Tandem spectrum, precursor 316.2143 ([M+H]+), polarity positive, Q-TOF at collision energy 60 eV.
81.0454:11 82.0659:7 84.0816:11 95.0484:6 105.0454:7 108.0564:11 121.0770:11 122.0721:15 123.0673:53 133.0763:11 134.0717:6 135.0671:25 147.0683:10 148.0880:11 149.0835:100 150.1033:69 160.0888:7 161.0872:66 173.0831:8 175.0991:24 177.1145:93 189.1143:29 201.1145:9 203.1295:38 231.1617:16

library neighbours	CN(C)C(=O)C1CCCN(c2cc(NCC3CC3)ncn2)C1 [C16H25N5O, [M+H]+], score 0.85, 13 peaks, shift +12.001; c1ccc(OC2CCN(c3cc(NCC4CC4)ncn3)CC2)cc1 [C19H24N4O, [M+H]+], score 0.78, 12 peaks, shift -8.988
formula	C17H25N5O
fragments	203.1295 C11H15N4+; 189.1143 C10H13N4+; 177.1145 C9H13N4+; 175.0991 C9H11N4+; 150.1033 C8H12N3+; 149.0835 C7H9N4+; 135.0671 C6H7N4+; 123.0673 C5H7N4+
smiles	O=C1CCCN1C1CCCN(c2cc(NCC3CC3)ncn2)C1
